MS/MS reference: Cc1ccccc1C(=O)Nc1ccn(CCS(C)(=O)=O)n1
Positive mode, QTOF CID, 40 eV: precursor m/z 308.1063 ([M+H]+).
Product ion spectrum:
119.050  1.00 <C8H7O+>
183.080  0.63
91.055  0.49 <C7H7+>
290.096  0.29 <C14H16N3O2S+>
210.104  0.23 <C13H12N3+>
211.110  0.13
154.066  0.11
155.070  0.07
Collision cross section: 171.6
